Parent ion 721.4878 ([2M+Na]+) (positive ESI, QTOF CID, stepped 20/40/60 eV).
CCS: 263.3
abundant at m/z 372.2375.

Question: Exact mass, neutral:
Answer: 349.2478
Question: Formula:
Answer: C18H31N5O2
Question: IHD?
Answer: 6
